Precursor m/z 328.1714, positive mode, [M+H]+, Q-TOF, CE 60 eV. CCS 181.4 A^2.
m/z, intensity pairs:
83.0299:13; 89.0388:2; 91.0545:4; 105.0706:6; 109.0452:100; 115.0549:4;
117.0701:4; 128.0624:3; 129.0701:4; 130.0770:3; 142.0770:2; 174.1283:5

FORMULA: C20H22FNO2
SMILES: O=C(Cc1ccccc1F)N1CCC(c2ccccc2CO)CC1
NAME: 2-(2-fluorophenyl)-1-{4-[2-(hydroxymethyl)phenyl]piperidin-1-yl}ethan-1-one
